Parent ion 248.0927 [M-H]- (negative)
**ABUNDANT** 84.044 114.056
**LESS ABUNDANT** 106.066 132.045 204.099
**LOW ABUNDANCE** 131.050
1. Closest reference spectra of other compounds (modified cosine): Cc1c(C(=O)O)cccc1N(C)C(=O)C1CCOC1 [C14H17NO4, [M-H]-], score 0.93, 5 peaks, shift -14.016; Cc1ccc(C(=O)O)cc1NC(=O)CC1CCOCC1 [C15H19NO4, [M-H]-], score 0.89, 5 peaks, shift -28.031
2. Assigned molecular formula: C13H15NO4
3. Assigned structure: Cc1ccc(NC(=O)C2CCOC2)cc1C(=O)O
4. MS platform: Bruker timsTOF Pro 2
5. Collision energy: 40 eV
6. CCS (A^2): 178.6
